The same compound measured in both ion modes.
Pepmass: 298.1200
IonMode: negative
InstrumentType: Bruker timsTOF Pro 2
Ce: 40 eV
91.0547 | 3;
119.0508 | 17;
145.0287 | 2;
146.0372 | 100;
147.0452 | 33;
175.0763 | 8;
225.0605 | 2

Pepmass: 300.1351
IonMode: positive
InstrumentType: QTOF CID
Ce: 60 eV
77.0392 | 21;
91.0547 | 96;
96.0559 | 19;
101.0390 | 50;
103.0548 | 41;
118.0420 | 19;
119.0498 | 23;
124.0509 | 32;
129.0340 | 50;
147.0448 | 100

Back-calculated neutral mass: 299.1273 from 298.1200 as [M-H]-, 299.1278 from 300.1351 as [M+H]+.
Suggest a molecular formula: C16H17N3O3
Formula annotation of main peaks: from the [M-H]- precursor, 175.0763 C11H11O2-; 147.0452 C9H7O2-; 146.0372 C7H4N3O-; 119.0508 C8H7O-
Structure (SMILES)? CCOc1cccc2c1OCC(C(=O)Nc1cnn(C)c1)=C2
